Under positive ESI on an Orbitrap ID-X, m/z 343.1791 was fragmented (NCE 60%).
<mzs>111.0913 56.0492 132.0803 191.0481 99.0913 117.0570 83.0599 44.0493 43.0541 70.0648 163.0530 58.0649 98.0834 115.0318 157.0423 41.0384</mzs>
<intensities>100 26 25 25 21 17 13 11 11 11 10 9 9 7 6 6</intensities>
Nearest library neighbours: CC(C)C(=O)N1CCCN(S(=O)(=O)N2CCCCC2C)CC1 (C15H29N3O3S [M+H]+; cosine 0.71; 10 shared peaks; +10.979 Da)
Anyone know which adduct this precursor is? [M+H]+
Q: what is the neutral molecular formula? C15H26N4O3S
Annotated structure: CCn1cc(S(=O)(=O)N2CCCN(C(=O)C(C)C)CC2)nc1C
